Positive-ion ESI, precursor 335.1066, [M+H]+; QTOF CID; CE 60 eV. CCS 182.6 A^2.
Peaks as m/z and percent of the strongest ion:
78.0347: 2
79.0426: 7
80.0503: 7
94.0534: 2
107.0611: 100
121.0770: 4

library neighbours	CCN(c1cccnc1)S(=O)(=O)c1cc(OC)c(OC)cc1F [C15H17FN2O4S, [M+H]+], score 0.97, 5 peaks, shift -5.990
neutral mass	334.0987
formula	C16H18N2O4S
fragments	121.0770 C7H9N2+, 107.0611 C6H7N2+, 80.0503 C5H6N+, 79.0426 C5H5N+
rdbe	9
groups	ester; sulfonamide; benzene ring; pyridine
smiles	CCOC(=O)c1ccc(S(=O)(=O)N(CC)c2ccncc2)cc1
